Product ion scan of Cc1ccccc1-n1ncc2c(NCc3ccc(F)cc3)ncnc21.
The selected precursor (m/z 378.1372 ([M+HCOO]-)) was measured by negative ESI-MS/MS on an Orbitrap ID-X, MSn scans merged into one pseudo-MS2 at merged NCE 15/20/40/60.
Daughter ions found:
strong, >30%:
332.1316 [C19H15FN5-]
medium, 5-30%:
222.0784 [C12H8N5-] 208.0627 [C11H6N5-] 64.0066 155.0613 90.0097 181.0519 195.0675 [C11H7N4-]
